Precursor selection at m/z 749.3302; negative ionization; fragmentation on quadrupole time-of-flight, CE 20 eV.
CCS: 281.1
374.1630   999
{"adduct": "[2M-H]-", "formula": "C21H21N5O2"}
